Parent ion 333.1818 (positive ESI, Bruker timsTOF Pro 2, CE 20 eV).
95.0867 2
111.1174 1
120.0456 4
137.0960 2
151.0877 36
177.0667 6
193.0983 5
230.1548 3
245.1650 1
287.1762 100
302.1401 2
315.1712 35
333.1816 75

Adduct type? [M+H]+. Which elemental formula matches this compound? C18H24N2O4. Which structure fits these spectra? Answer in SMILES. CNC(=O)c1ccc(NC(=O)CC2(C(=O)O)CCCCCC2)cc1.
